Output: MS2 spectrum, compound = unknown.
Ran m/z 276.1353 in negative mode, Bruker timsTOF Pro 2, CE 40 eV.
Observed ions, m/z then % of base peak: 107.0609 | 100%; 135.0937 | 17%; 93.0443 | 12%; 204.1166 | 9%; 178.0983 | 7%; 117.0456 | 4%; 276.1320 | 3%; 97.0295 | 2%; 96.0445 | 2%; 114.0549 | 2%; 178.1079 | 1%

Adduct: [M-H]-. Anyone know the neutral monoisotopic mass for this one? 277.1426. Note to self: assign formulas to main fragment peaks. 178.0983 C9H12N3O-; 135.0937 C8H11N2-; 93.0443 C5H5N2-. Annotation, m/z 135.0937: C8H11N2-. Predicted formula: C14H19N3O3. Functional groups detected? carboxylic acid; amide; pyrimidine. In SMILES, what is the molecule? C1C(NC(=O)c2cnc(C)nc2C(C)C)CC1C(=O)O. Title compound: (1s,3s)-3-[2-methyl-4-(propan-2-yl)pyrimidine-5-amido]cyclobutane-1-carboxylic acid.
